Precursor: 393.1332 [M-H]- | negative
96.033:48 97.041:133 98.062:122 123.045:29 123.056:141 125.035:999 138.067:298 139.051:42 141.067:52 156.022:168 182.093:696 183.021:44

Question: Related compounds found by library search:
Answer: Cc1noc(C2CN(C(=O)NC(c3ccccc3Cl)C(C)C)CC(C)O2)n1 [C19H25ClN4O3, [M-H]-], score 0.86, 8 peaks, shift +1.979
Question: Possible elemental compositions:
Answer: C20H14N10 (+0.5 ppm), C18H23ClN4O4 (-0.8 ppm), C16H27FN2O4S2 (+2.2 ppm), C12H28Cl2N4O6 (+4.8 ppm), C24H18N4O2 (-6.3 ppm); 154 CHNOPSFCl formulas within 10 ppm
Question: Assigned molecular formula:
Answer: C18H23ClN4O4
Question: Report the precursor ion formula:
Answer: C18H22ClN4O4-
Question: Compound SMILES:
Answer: CCOc1cc(Cl)ccc1CNC(=O)N1CC(C)OC(c2nc(C)no2)C1
Question: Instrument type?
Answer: Bruker timsTOF Pro 2
Question: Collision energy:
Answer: 40 eV
Question: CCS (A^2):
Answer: 199.4
